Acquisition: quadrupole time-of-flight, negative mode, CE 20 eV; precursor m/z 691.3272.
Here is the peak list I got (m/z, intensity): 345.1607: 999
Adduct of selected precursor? [2M-H]-. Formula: C14H26N4O4S.
